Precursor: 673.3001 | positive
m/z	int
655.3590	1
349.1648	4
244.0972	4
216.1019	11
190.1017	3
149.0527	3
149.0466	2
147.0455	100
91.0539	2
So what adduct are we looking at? [2M+H]+. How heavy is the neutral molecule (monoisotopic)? 336.1474. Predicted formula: C20H20N2O3. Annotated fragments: 244.0972 C14H14NO3+, 216.1019 C13H14NO2+, 147.0455 C9H7O2+. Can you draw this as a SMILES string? O=C(Nc1ccccc1)C1CCCN1C(=O)c1ccc2c(c1)CCO2. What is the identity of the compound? 1-(2,3-dihydro-1-benzofuran-5-carbonyl)-N-phenylpyrrolidine-2-carboxamide. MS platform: Bruker timsTOF Pro 2. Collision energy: 60 eV. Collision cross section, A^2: 252.9.
